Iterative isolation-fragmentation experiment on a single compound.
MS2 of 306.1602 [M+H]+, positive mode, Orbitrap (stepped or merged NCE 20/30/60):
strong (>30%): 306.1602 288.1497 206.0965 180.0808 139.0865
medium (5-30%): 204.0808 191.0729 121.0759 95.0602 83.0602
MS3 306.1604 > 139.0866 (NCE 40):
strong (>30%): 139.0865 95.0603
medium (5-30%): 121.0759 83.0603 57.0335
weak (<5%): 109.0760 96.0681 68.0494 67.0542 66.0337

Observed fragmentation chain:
C19H20N3O+ -(C12H9N)-> C7H11N2O+
FORMULA: C19H19N3O
SMILES: Cc1ccn(CC(O)Cn2c3ccccc3c3ccccc32)n1
